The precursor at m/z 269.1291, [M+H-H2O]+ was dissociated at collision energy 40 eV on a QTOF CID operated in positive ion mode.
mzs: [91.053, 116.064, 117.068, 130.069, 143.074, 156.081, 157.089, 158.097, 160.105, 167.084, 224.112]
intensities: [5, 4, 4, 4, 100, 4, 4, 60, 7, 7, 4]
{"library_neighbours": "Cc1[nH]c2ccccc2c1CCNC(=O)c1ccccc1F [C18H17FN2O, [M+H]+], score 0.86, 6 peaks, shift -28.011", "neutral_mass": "286.1317", "formula": "C16H18N2O3", "groups": "carboxylic acid, amide, benzene ring, indole", "smiles": "Cc1cccc2[nH]cc(CCNC(=O)C3CC3C(=O)O)c12"}
